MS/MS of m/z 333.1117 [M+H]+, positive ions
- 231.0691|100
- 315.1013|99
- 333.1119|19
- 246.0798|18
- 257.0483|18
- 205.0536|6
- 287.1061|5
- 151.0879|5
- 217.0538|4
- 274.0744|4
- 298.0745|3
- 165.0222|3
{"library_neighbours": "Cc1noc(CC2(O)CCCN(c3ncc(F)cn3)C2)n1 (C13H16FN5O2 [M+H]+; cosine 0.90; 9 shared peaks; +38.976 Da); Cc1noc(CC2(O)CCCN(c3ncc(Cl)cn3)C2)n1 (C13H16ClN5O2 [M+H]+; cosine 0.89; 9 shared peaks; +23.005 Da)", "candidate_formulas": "C13H17F5O4 (-0.8 ppm), C16H17ClN4O2 (+1.3 ppm), C11H20ClF3N4S (-1.5 ppm), C17H12N6O2 (+6.8 ppm), C13H20F4O3S (-7.5 ppm); 82 CHNOPSFCl formulas within 10 ppm", "formula": "C16H17ClN4O2", "smiles": "Cc1noc(CC2(O)CCCN(c3cc(Cl)ccc3C#N)C2)n1", "instrument": "Bruker timsTOF Pro 2", "collision_energy": "20 eV", "ccs": "171.5"}
